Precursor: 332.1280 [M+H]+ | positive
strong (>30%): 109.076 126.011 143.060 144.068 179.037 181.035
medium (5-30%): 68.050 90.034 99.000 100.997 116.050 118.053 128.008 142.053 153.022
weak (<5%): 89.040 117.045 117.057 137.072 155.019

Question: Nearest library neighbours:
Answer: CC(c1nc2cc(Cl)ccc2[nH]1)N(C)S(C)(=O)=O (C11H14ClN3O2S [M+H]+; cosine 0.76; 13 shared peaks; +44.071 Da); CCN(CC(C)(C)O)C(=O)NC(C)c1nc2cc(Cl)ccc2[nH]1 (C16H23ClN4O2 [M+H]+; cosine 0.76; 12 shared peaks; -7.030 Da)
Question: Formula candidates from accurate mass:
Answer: C16H18ClN5O (+2.2 ppm), C12H23ClFNO6 (+2.8 ppm), C15H19F2NO5 (-7.3 ppm), C10H23Cl2N5O3 (+8.8 ppm); 60 CHNOPSFCl formulas within 10 ppm
Question: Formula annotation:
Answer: C16H18ClN5O
Question: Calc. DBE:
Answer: 10
Question: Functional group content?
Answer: amide, benzene ring, imidazole, pyrazole, aryl chloride
Question: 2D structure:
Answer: Cc1n[nH]c(C)c1CC(=O)NC(C)c1nc2cc(Cl)ccc2[nH]1
Question: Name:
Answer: N-[1-(5-chloro-1H-1,3-benzodiazol-2-yl)ethyl]-2-(3,5-dimethyl-1H-pyrazol-4-yl)acetamide
Question: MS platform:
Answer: Bruker timsTOF Pro 2
Question: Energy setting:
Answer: 60 eV
Question: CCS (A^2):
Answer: 181.9
